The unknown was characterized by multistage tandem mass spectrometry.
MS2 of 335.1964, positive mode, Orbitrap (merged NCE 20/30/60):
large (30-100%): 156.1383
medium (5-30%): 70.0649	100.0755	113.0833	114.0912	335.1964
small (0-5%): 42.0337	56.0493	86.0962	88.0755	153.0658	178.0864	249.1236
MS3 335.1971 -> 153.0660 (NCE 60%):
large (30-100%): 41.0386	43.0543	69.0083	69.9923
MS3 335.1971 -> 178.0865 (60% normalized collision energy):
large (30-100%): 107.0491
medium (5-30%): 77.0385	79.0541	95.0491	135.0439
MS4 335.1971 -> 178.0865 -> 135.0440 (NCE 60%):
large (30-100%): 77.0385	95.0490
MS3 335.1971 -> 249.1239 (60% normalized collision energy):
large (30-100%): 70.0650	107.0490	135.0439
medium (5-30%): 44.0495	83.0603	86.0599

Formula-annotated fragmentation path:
C18H27N2O4+ -(C11H18O2)-> C7H9N2O2+
C18H27N2O4+ -(C8H15NO2)-> C10H12NO2+ -(C2H5N)-> C8H7O2+
C18H27N2O4+ -(C5H10O)-> C13H17N2O3+
Question: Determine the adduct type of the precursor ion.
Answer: [M+H]+
Question: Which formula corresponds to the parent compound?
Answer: C18H26N2O4
Question: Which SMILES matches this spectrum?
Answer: CC(C)C1CN(C(C)C(=O)NCc2ccc(C(=O)O)cc2)CCO1
